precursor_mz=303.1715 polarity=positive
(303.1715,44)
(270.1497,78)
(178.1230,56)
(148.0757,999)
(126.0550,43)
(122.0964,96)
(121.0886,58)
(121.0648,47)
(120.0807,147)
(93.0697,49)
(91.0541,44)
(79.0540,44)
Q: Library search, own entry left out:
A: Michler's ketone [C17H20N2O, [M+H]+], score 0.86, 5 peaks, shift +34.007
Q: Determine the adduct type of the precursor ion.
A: [M+H]+
Q: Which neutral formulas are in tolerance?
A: C12H25F3N2OS (+0.8 ppm), C15H27O4P (-1.6 ppm), C8H24FN6O3P (+3.5 ppm), C11H24F2N2O5 (-3.7 ppm), C17H22N2O3 (+3.9 ppm); 11 CHNOPSFCl formulas within 5 ppm
Q: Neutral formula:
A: C17H22N2O3
Q: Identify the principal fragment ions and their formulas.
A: 148.0757 C9H10NO+, 122.0964 C8H12N+, 120.0807 C8H10N+
Q: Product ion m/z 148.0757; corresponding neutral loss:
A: C8H13NO2
Q: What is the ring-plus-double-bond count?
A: 8
Q: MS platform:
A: Orbitrap ID-X
Q: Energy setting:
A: NCE 20/30/60 merged
